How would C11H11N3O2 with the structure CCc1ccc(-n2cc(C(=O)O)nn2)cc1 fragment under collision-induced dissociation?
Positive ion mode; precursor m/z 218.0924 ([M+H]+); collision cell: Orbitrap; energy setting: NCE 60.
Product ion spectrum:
129.0568(100); 91.0538(91) "C7H7+"; 117.0569(65); 116.0490(61); 115.0538(51); 89.0381(41) "C7H5+"; 79.0538(33) "C6H7+"; 130.0647(27); 95.0487(27); 143.0725(25); 102.0460(24); 117.0693(24); 103.0538(22) "C8H7+"; 90.0460(16) "C7H6+"; 118.0647(15); 144.0439(14)
